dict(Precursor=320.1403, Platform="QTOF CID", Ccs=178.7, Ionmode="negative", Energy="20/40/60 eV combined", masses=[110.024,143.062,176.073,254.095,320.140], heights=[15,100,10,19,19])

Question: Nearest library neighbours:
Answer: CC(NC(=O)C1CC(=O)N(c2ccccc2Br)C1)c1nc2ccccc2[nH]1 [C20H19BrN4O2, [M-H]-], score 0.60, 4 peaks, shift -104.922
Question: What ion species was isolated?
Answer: [M-H]-
Question: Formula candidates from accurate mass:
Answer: C19H19N3O2 (-0.5 ppm), C14H20ClN7 (+2.2 ppm), C12H19N9S (-2.6 ppm); 34 CHNOPSFCl formulas within 10 ppm
Question: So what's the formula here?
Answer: C19H19N3O2
Question: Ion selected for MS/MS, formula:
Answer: C19H18N3O2-
Question: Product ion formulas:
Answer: 254.095 C14H12N3O2-, 176.073 C10H10NO2-, 143.062 C9H7N2-, 110.024 C5H4NO2-
Question: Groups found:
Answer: amide, benzene ring, pyridine
Question: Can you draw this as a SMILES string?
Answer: O=C(CNC(=O)C1CC2C=CC1C2)Nc1cccc2cccnc12
Question: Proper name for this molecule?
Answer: 2-({bicyclo[2.2.1]hept-5-en-2-yl}formamido)-N-(quinolin-8-yl)acetamide
